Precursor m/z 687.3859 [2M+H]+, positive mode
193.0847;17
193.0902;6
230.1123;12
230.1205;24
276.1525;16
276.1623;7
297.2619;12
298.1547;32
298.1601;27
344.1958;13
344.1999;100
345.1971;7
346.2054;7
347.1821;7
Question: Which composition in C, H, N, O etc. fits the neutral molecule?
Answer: C19H25N3O3
Question: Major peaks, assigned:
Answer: 344.1958 C19H26N3O3+, 298.1547 C17H20N3O2+, 193.0847 C11H13O3+
Question: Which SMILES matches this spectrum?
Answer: CCOCc1cc(C(=O)N2CCCC(n3ccnc3)C2)ccc1OC
Question: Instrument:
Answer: Bruker timsTOF Pro 2
Question: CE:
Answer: 40 eV
